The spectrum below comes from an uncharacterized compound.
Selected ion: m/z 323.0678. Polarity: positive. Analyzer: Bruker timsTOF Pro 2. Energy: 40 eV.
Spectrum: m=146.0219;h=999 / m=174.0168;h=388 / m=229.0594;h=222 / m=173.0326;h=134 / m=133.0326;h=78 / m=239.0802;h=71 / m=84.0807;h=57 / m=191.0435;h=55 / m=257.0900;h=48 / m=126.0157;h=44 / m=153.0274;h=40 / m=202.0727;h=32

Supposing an [M+H]+ ion, M works out to 323.0678 - 1.0073 = 322.0605 Da.
Formula: C12H13F3N2O3S, +1.9 ppm, RDBE 6 (one of 95 candidates at 10 ppm).
Fragment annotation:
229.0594 C10H8F3N2O+, loss of C2H6O2S
174.0168 C7H3F3NO+, loss of C5H11NO2S
173.0326 C7H4F3N2+, loss of C5H10O3S
146.0219 C6H3F3N+, loss of C6H11NO3S
133.0326 C5H9O2S+, loss of C7H5F3N2O
The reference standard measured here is N-[(2S,3S)-2-methyl-1,1-dioxo-1lambda6-thiolan-3-yl]-6-(trifluoromethyl)pyridine-2-carboxamide, C12H13F3N2O3S, CC1C(NC(=O)c2cccc(C(F)(F)F)n2)CCS1(=O)=O.
